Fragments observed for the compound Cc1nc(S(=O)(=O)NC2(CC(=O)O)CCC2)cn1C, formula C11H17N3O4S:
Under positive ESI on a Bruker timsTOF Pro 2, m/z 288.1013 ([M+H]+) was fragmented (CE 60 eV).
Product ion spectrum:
71.049/17; 74.006/8; 80.038/6; 83.060/3; 95.061/100; 115.033/9; 159.023/43
Collision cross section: 160.3
